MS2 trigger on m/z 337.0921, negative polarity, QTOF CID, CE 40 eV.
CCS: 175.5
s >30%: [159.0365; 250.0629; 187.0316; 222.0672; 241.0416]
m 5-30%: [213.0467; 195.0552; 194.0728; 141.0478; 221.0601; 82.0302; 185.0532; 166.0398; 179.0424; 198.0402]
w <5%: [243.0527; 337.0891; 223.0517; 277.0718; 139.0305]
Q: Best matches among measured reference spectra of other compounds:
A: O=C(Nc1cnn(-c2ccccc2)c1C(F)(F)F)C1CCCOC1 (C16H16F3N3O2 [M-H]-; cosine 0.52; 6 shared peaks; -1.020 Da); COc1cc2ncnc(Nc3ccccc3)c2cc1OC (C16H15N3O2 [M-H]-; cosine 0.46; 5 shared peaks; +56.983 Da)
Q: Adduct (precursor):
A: [M-H]-
Q: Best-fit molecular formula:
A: C15H13F3N4O2
Q: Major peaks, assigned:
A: 277.0718 C13H8F3N4-; 250.0629 C14H8N3O2-; 223.0517 C13H7N2O2-; 222.0672 C13H8N3O-; 195.0552 C12H7N2O-; 194.0728 C12H8N3-; 166.0398 C10H4N3-; 82.0302 C4H4NO-
Q: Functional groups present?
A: amide; lactam; benzene ring; pyrazole; trifluoromethyl
Q: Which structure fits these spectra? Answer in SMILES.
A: O=C1CC(C(=O)Nc2cnn(-c3ccccc3)c2C(F)(F)F)CN1
